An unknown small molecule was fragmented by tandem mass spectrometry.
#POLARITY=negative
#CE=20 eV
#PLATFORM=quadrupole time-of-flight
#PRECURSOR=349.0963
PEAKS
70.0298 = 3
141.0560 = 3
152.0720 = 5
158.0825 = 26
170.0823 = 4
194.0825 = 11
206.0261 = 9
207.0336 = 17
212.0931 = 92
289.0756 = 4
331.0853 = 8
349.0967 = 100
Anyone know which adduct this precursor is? [M-H]-
What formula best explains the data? C17H19ClN2O4
SMILES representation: O=C(O)CC1(NCc2cc(-c3ccc(Cl)cc3)no2)CCOCC1
Which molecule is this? 2-[4-({[3-(4-chlorophenyl)-1,2-oxazol-5-yl]methyl}amino)oxan-4-yl]acetic acid
